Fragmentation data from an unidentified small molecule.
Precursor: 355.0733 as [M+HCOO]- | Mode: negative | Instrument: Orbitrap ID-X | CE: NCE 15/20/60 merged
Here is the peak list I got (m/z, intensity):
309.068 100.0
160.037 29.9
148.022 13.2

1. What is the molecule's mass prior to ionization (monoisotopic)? 310.0752
2. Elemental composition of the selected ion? C16H14F3N2O2S-
3. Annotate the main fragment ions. 309.068 C15H12F3N2S-; 160.037 C7H5F3N-; 148.022 C8H6NS-
4. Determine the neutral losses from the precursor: CH2O2 (formic acid from the adduct) to 309.068
5. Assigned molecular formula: C15H13F3N2S
6. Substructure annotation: aniline nitrogen; benzene ring; trifluoromethyl
7. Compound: N-benzyl-N'-[3-(trifluoromethyl)phenyl]thiourea
8. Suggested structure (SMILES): C(F)(F)(F)c1cccc(NC(=S)NCc2ccccc2)c1
